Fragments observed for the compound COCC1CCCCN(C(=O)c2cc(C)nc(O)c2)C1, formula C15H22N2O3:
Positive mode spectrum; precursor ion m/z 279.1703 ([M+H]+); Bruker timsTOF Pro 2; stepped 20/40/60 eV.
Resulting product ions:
[80.050]=0.06 <C5H6N+>
[92.050]=0.02 <C6H6N+>
[108.045]=0.53 <C6H6NO+>
[110.060]=0.03 <C6H8NO+>
[110.097]=0.04 <C7H12N+>
[122.061]=0.04 <C7H8NO+>
[136.040]=0.84 <C7H6NO2+>
[165.067]=0.07 <C8H9N2O2+>
[177.067]=0.61 <C9H9N2O2+>
[247.145]=1.00 <C14H19N2O2+>
[279.171]=0.86 <C15H23N2O3+>
CCS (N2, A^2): 166.3
